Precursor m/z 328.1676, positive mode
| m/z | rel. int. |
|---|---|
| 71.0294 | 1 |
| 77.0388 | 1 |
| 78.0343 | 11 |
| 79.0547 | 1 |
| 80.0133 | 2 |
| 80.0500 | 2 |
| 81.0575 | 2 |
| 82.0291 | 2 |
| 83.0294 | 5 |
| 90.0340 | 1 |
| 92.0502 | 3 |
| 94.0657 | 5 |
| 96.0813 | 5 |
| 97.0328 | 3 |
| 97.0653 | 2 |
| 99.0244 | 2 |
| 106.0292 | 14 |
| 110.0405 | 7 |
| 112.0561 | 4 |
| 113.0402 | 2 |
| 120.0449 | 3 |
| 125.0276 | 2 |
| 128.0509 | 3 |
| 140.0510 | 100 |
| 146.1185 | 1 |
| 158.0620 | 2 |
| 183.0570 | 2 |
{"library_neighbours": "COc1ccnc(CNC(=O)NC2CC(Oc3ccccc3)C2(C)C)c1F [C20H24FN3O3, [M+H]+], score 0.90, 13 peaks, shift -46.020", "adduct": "[M+H]+", "neutral_mass": "327.1594", "formula": "C15H22FN3O4", "fragments": "140.0510 C7H7FNO+, 120.0449 C7H6NO+, 112.0561 C6H7FN+, 110.0405 C6H5FN+, 106.0292 C6H4NO+, 96.0813 C6H10N+, 94.0657 C6H8N+, 78.0343 C5H4N+", "groups": "alcohol, methoxy, urea, pyridine, pyrrolidine, aryl fluoride", "smiles": "OCC1(C)CC(OC)CN1C(=O)NCc1nccc(OC)c1F", "instrument": "Bruker timsTOF Pro 2", "collision_energy": "60 eV", "ccs": "175.6"}
